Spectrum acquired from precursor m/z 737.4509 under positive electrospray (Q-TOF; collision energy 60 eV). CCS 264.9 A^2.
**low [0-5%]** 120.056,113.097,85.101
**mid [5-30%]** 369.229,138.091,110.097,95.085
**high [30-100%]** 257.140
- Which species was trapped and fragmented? [2M+H]+
- Monoisotopic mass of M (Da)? 368.2212
- Determine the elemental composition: C21H28N4O2
- Top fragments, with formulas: 369.229 C21H29N4O2+, 257.140 C14H17N4O+, 138.091 C8H12NO+, 110.097 C7H12N+, 95.085 C7H11+
- Enter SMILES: CC(C)C(C)CC(=O)N1CC2CCCC2(c2nc(-c3cccnc3)no2)C1
